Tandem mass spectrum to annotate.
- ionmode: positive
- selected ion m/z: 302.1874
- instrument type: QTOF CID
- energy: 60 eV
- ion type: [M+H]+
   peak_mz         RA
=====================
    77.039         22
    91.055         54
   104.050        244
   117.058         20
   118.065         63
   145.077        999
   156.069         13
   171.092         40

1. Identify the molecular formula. C17H23N3O2
2. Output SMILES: c1ccc(-c2nccn2C(C)C(=O)NCC(O)C(C)C)cc1
